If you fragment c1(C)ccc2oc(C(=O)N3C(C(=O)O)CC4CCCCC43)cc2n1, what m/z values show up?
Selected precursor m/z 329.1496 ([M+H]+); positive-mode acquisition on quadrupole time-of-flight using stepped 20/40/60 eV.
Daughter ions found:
77.0388 60
79.0546 81
81.0702 40
104.0503 25
106.0659 131
124.1129 189
133.0528 40
134.0609 518
147.0683 25
160.0401 27
162.0557 577
175.0874 22
177.0664 21
178.0504 46
285.1601 213
329.1505 999
Collision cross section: 180.8
